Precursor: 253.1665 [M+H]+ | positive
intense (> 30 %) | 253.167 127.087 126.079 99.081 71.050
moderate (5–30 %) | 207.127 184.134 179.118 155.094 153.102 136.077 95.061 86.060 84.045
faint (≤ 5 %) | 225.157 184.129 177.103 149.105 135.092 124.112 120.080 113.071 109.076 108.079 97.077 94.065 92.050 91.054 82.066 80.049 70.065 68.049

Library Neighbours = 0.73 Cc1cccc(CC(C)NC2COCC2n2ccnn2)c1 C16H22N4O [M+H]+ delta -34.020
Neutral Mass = 252.1586
Formula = C12H20N4O2
Fragments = 184.134 C10H18NO2+; 155.094 C6H11N4O+; 99.081 C6H11O+; 86.060 C4H8NO+; 71.050 C4H7O+
Smiles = CCOC1CC(NC2COCC2n2ccnn2)C1
Instrument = Bruker timsTOF Pro 2
Collision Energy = 20 eV
Ccs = 155.3
